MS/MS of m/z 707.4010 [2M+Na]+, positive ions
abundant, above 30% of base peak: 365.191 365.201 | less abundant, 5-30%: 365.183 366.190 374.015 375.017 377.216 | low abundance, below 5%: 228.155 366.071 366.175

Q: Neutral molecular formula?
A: C19H26N4O2
Q: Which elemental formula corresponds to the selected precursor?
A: C38H52N8NaO4+
Q: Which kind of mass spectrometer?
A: Bruker timsTOF Pro 2
Q: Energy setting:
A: 20 eV
Q: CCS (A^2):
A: 246.3
